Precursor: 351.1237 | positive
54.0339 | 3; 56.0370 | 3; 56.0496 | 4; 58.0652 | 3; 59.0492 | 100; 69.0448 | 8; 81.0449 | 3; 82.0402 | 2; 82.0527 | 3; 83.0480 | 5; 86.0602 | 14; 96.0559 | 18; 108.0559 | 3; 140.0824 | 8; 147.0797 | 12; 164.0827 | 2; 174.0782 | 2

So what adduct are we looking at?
[M+H]+
Exact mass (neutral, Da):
350.1161
Which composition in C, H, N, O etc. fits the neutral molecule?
C14H18N6O3S
Contained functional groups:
methoxy; sulfonamide; pyridine; pyrazole
Connectivity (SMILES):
c12ncc(S(=O)(=O)Nc3cnn(CCOC)c3)cc1c(C)nn2C
Instrument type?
Orbitrap ID-X
Which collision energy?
NCE 60
